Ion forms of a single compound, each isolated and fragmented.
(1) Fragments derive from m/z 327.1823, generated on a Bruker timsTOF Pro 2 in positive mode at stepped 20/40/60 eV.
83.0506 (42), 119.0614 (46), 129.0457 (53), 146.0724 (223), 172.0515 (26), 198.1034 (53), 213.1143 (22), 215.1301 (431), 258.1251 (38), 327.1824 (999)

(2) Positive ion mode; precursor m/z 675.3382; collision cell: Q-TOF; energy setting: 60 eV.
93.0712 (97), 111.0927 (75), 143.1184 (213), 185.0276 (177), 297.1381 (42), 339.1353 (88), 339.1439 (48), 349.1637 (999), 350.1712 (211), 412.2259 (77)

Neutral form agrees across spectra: 326.1750 from 327.1823 as [M+H]+; 326.1745 from 675.3382 as [2M+Na]+.
1. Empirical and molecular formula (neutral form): C18H22N4O2
2. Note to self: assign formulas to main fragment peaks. from the [M+H]+ precursor, 215.1301 C12H15N4+, 198.1034 C12H12N3+, 146.0724 C8H8N3+, 129.0457 C8H5N2+, 83.0506 C5H7O+
3. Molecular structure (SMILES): c1ccc2nc(NC(=O)C3COC(C)C3)c(N3CCCC3)nc2c1
4. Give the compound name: 5-methyl-N-[3-(pyrrolidin-1-yl)quinoxalin-2-yl]oxolane-3-carboxamide
